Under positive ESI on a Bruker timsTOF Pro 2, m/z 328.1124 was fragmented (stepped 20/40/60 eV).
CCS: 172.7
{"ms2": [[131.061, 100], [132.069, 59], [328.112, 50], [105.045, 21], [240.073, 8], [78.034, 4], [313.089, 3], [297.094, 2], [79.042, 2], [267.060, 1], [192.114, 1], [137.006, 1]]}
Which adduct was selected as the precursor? [M+H]+. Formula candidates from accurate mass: C10H17N9S2 (+0.9 ppm), C17H17N3O2S (+3.0 ppm), C15H19FNO4P (+4.7 ppm), C12H18ClN7S (+5.6 ppm), C14H15F2N3O4 (+6.3 ppm); 58 CHNOPSFCl formulas within 10 ppm. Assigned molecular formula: C17H17N3O2S. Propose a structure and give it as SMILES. CON(C)C(=O)c1ccc(SCc2cn3ccccc3n2)cc1.
